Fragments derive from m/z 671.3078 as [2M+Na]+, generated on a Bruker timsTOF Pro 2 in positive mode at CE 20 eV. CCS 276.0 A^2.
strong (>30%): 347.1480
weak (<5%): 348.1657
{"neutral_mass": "324.1586", "formula": "C18H20N4O2"}
